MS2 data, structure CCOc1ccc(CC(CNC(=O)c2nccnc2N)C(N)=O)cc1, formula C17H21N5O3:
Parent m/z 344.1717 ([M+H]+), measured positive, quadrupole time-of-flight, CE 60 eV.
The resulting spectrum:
<mz>67.0303 77.0395 79.0552 94.0407 103.0550 105.0706 107.0501 115.0548 122.0352 131.0491 133.0652 135.0810</mz>
<I>8 13 8 81 4 31 100 5 15 3 19 7</I>
<assignment>"C3H3N2+" "C6H5+" "C6H7+" "C4H4N3+" "C8H7+" "C8H9+" "C7H7O+" "C9H7+" "C5H4N3O+" "C9H7O+" "C9H9O+" "C9H11O+"</assignment>
